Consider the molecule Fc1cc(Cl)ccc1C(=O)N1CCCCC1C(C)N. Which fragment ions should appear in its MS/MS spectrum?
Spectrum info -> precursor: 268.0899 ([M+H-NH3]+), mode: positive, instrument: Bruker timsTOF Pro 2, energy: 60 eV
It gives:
75.023 10
93.012 8
100.017 5
108.983 41
123.014 3
124.019 7
128.990 100
156.986 84
Ion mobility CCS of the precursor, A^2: 153.1
